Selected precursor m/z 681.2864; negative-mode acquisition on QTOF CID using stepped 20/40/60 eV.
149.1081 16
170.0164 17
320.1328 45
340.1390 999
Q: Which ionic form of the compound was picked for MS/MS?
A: [2M-H]-
Q: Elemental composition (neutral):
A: C15H18F3N5O
Q: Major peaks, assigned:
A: 340.1390 C15H17F3N5O-; 320.1328 C15H16F2N5O-
Q: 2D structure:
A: O=C(Nc1ccn(CC(F)(F)F)n1)c1cc(C2CCCCC2)n[nH]1
Q: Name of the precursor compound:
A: 3-cyclohexyl-N-[1-(2,2,2-trifluoroethyl)-1H-pyrazol-3-yl]-1H-pyrazole-5-carboxamide
